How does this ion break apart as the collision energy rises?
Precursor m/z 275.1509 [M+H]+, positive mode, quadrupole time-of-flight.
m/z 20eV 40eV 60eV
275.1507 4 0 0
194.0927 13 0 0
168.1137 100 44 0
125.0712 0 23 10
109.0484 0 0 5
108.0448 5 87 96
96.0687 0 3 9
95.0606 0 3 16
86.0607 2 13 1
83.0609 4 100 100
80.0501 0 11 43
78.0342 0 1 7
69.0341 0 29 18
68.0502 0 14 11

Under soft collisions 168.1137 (C8H14N3O+) leads; under hard collisions 83.0609 (C4H7N2+) leads.
fragments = 194.0927 C9H12N3O2+, 168.1137 C8H14N3O+, 125.0712 C6H9N2O+, 108.0448 C6H6NO+, 95.0606 C5H7N2+, 86.0607 C4H8NO+, 83.0609 C4H7N2+, 80.0501 C5H6N+
formula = C14H18N4O2
smiles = C1(O)CC(NC(=O)c2[nH]ccc2C)C1n1cc(C)cn1
